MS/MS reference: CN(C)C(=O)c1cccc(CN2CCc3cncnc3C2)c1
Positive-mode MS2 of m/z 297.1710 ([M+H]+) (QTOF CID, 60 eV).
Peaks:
{"peak_mz": [65.0388, 90.0466, 91.0549, 107.0604, 119.0503, 134.0719],
 "intensity": [69, 31, 999, 34, 266, 68],
 "assignment": ["", "C7H6+", "C7H7+", "C6H7N2+", "C8H7O+", "C7H8N3+"]}
Ion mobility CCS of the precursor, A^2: 162.8
